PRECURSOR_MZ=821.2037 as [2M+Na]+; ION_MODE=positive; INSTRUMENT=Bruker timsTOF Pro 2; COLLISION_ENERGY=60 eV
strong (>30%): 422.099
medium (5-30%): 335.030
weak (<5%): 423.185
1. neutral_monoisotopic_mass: 399.1075
2. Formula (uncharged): C20H21N3O2S2
